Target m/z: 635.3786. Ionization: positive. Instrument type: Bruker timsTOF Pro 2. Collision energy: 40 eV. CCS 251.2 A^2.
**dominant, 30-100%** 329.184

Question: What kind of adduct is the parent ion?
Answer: [2M+Na]+
Question: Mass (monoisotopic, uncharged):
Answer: 306.1943
Question: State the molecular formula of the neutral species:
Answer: C17H26N2O3
Question: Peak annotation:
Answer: 329.184 C17H26N2NaO3+
